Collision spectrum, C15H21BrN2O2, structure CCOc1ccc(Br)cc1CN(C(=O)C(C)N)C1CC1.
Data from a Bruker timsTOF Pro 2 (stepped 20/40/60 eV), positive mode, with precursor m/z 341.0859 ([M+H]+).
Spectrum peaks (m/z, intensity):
- S, > 30 %: 134.073 / 168.965 / 212.991
- M, 5–30 %: 78.047 / 89.039 / 90.047 / 91.054 / 106.078 / 133.065 / 184.960 / 270.049 / 341.086
